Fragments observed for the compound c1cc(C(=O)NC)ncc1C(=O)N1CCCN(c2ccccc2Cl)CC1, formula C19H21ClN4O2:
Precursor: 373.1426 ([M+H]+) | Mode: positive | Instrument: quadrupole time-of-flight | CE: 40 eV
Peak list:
120.0449 | 1000 = C7H6NO+
147.0558 | 366 = C8H7N2O+
163.0505 | 997 = C8H7N2O2+
165.0664 | 812 = C8H9N2O2+
207.0683 | 333 = C11H12ClN2+
261.0795 | 461
314.1054 | 279 = C17H17ClN3O+
355.1323 | 480 = C19H20ClN4O+
